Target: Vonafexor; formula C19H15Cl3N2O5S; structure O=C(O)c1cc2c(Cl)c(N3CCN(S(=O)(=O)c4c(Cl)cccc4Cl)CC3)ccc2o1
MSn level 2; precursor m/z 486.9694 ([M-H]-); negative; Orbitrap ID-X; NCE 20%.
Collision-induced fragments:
> 30 %: 442.9772. 5–30 %: 174.9622. ≤ 5 %: 299.0250; 486.9659.
